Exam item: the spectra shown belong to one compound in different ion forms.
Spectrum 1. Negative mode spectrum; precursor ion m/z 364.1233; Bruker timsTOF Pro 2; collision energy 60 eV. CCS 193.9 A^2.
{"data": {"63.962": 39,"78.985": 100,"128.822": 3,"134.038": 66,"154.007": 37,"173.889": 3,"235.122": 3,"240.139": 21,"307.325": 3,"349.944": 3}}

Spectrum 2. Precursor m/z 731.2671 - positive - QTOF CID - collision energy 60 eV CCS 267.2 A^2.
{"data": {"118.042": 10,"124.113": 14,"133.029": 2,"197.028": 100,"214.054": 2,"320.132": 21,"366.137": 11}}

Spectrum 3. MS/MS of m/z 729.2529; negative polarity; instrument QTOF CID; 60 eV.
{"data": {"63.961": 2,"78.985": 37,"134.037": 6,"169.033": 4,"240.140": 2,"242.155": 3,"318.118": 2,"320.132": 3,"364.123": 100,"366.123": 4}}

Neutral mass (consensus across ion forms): 365.1306 from 364.1233 as [M-H]-; 365.1299 from 731.2671 as [2M+H]+; 365.1301 from 729.2529 as [2M-H]-
formula: C18H23NO5S
fragments: from the [2M-H]- precursor, 364.123 C18H22NO5S-; 242.155 C16H20NO-; 169.033 C8H9O2S-; 134.037 C8H6O2-; 78.985 CH3O2S-
smiles: CS(=O)(=O)Cc1ccc(C(=O)N2C(C(=O)O)CC3CCCCC32)cc1
